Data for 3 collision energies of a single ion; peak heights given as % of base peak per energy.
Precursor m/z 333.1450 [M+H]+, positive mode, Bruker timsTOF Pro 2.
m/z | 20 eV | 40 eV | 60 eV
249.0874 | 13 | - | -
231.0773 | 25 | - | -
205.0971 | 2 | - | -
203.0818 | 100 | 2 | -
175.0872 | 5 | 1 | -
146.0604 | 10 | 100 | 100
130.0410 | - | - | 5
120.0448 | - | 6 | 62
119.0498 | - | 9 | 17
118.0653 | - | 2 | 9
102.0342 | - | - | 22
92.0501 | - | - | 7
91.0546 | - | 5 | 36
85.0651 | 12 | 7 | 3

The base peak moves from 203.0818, C11H11N2O2+, at the lowest energy to 146.0604, C9H8NO+, at the highest.
Question: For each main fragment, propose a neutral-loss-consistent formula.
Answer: 249.0874 C12H13N2O4+, 231.0773 C12H11N2O3+, 203.0818 C11H11N2O2+, 146.0604 C9H8NO+, 120.0448 C7H6NO+, 119.0498 C8H7O+, 102.0342 C7H4N+, 91.0546 C7H7+
Question: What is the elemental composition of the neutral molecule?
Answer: C17H20N2O5
Question: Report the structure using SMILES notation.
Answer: CC(Oc1ccccc1C#N)C(=O)N(CC(=O)O)C1CCOCC1
Question: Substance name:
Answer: 2-[2-(2-cyanophenoxy)-N-(oxan-4-yl)propanamido]acetic acid
